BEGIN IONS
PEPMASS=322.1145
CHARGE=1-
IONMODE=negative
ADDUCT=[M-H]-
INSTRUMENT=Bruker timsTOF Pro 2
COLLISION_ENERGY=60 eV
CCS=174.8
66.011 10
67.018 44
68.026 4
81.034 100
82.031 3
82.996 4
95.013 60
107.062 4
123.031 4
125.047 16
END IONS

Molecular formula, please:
C14H18FN5OS
Resolved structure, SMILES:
CN(CC1CC(F)CN1Cc1cccs1)C(=O)c1nc[nH]n1
What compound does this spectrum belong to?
N-{[(2S,4S)-4-fluoro-1-[(thiophen-2-yl)methyl]pyrrolidin-2-yl]methyl}-N-methyl-1H-1,2,4-triazole-3-carboxamide
